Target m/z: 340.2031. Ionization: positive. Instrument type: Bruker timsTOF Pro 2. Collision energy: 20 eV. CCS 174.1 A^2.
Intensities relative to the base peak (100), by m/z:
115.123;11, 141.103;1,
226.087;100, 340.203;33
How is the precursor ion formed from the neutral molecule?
[M+H]+
Composition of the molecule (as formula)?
C20H25N3O2
Fragmentation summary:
226.087 C14H12NO2+, 115.123 C6H15N2+
Please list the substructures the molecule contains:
amide; methoxy; secondary amine; aniline nitrogen; benzene ring; pyrrolidine
What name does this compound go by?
N-(3-methoxyphenyl)-2-{3-[(methylamino)methyl]pyrrolidine-1-carbonyl}aniline
Candidate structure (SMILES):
CNCC1CCN(C(=O)c2ccccc2Nc2cccc(OC)c2)C1
